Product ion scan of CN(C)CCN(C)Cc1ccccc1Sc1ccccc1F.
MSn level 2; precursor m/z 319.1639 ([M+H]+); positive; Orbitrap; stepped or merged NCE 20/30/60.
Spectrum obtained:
strong (>30%): 72.081 [C4H10N+] 215.033 [C13H8FS+] 217.048 [C13H10FS+] 274.106 [C16H17FNS+] 319.164 [C18H24FN2S+]
medium (5-30%): 180.984
weak (<5%): 44.049 [C2H6N+] 70.065 [C4H8N+] 103.032 184.068 202.025 [C12H7FS+]
